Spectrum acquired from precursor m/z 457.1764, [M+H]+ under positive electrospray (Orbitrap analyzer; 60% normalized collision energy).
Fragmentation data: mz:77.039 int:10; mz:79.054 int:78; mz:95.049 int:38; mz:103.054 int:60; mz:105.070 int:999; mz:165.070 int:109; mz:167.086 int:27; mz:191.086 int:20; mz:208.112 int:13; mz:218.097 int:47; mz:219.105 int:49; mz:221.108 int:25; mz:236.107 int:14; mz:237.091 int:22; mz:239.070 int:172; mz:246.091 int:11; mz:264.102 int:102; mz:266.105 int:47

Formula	C27H24N2O5
Smiles	Cc1noc(-c2ccc(-c3ccc(CC(=O)O)cc3)cc2)c1NC(=O)OC(C)c1ccccc1
